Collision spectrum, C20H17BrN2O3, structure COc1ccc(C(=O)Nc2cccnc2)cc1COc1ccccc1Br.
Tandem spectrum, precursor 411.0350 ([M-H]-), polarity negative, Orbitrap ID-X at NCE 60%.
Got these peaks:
78.918=48[Br-] 93.045=7[C5H5N2-] 119.024=20[C6H3N2O-] 119.050=26[C8H7O-] 121.029=6 170.944=22[C6H4BrO-] 210.079=13[C13H10N2O-] 211.087=63[C13H11N2O-] 225.066=24[C13H9N2O2-] 239.082=100[C14H11N2O2-]
